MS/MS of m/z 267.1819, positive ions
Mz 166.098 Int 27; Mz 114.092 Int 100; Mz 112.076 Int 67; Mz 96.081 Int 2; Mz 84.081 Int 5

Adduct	[M+H]+
Formula	C13H22N4O2
Precursor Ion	C13H23N4O2+
Fragments	166.098 C8H12N3O+; 114.092 C6H12NO+; 112.076 C6H10NO+; 84.081 C5H10N+
Diagnostic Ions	84.081 = tetrahydropyridinium (piperidine type)
Smiles	OC1CCN(Cc2nnc(N3CCCCC3)o2)CC1
Instrument	Bruker timsTOF Pro 2
Collision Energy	40 eV
Ccs	169.9
